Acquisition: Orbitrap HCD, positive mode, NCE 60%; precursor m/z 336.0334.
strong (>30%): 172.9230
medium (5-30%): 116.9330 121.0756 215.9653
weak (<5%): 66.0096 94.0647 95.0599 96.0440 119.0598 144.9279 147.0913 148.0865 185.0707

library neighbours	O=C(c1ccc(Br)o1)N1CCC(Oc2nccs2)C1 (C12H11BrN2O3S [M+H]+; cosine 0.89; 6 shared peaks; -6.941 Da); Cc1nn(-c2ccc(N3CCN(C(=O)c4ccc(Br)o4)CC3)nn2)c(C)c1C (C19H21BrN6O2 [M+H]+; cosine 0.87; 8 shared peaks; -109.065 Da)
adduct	[M+H]+
neutral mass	335.0269
formula	C14H14BrN3O2
smiles	O=C(c1ccc(Br)o1)N1CCN(c2ccccn2)CC1
